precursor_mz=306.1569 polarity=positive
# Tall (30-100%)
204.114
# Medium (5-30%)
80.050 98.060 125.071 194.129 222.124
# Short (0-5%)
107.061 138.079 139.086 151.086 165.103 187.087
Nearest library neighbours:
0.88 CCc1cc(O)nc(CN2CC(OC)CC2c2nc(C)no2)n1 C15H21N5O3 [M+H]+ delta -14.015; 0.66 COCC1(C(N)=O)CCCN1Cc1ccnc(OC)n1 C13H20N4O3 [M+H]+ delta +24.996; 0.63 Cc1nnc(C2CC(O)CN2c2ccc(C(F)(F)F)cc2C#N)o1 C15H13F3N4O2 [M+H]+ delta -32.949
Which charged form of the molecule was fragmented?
[M+H]+
Candidate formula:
C14H19N5O3
Annotated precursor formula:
C14H20N5O3+
Key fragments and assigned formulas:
222.124 C11H16N3O2+, 204.114 C11H14N3O+, 194.129 C10H16N3O+, 187.087 C11H11N2O+, 125.071 C6H9N2O+, 98.060 C5H8NO+, 80.050 C5H6N+
To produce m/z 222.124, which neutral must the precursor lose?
C3H4N2O
Note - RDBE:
8
SMILES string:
CCc1cc(O)nc(CN2CC(O)CC2c2nc(C)no2)n1
Common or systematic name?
6-ethyl-2-{[(2R,4R)-4-hydroxy-2-(3-methyl-1,2,4-oxadiazol-5-yl)pyrrolidin-1-yl]methyl}pyrimidin-4-ol
Which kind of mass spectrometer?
Bruker timsTOF Pro 2
Which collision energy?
40 eV
Collision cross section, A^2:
168.8
